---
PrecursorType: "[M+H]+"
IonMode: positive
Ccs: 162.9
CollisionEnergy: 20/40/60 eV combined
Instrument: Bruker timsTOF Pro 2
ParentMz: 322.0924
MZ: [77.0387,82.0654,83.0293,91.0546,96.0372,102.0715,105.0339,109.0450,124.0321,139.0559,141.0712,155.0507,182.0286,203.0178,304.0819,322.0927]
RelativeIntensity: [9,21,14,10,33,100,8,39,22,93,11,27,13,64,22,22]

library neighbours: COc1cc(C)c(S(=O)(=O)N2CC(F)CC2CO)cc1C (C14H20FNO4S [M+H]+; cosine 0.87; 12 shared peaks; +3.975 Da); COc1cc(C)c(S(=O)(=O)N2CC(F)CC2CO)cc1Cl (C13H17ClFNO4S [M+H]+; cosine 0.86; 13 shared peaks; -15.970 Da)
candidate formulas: C13H17F2NO4S (+1.5 ppm), C15H19Cl2F2N (-3.5 ppm), C9H17F2NO9 (-6.3 ppm), C12H20Cl2F3NO (-7.1 ppm), C10H21F2NO4S2 (-9.0 ppm); 65 CHNOPSFCl formulas within 10 ppm
formula: C13H17F2NO4S
fragments: 203.0178 C8H8FO3S+, 109.0450 C7H6F+, 102.0715 C5H9FN+
smiles: Fc1c(OC)ccc(S(=O)(=O)N2CC(F)CC2CO)c1C
